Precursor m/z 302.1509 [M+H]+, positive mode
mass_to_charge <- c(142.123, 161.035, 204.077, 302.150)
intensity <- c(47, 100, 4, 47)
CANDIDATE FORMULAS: C13H20FN3O4 (-0.5 ppm), C16H19N3O3 (+3.3 ppm), C16H19F4N (-5.8 ppm), C12H23F3NO2P (+5.9 ppm); 30 CHNOPSFCl formulas within 10 ppm
FORMULA: C16H19N3O3
PRECURSOR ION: C16H20N3O3+
SMILES: N1(C(=O)c2cc(-c3ccoc3)n[nH]2)CCOCC1C1CCC1
INSTRUMENT: Bruker timsTOF Pro 2
COLLISION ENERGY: 20 eV
CCS: 167.9
